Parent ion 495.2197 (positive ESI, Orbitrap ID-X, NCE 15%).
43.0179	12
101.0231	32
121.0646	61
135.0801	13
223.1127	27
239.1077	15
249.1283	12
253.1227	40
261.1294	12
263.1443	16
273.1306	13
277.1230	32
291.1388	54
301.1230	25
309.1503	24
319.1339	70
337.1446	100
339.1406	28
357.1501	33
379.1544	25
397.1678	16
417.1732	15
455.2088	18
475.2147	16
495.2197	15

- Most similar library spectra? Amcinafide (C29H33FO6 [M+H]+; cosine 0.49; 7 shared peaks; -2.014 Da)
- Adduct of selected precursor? [M+H]+
- What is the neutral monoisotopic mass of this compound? 494.2116
- Composition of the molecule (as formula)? C26H32F2O7
- Main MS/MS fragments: 455.2088 C26H31O7+; 379.1544 C23H23O5+; 357.1501 C21H22FO4+; 339.1406 C18H21F2O4+; 337.1446 C18H22FO5+; 319.1339 C18H20FO4+; 253.1227 C17H17O2+; 101.0231 C4H5O3+
- What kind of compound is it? Lipids and lipid-like molecules > Steroids and steroid derivatives > Pregnane steroids
- Compound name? fluocinonide
- Propose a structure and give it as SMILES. CC(=O)OCC(=O)C12OC(C)(C)OC1CC1C3CC(F)C4=CC(=O)C=CC4(C)C3(F)C(O)CC12C
